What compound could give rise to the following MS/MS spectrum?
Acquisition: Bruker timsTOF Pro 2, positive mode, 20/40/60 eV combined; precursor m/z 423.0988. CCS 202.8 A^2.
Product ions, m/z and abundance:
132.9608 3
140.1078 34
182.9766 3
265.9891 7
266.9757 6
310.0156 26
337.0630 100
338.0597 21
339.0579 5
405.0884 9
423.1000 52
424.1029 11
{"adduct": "[M+H]+", "neutral_mass": "422.0912", "precursor_ion": "C19H21Cl2N4O3+", "fragments": "405.0884 C19H19Cl2N4O2+; 337.0630 C15H15Cl2N4O+; 265.9891 C11H6Cl2N3O+; 140.1078 C8H14NO+; 132.9608 C5H3Cl2+", "neutral_losses": "H2O (water) to 405.0884", "formula": "C19H20Cl2N4O3", "rdbe": "11", "groups": "amide; lactam; benzene ring; piperazine; aryl chloride", "name": "4-[6-(2,3-dichlorophenoxy)pyridazine-3-carbonyl]-1-ethyl-3,3-dimethylpiperazin-2-one", "smiles": "CCN1CCN(C(=O)c2ccc(Oc3cccc(Cl)c3Cl)nn2)C(C)(C)C1=O"}
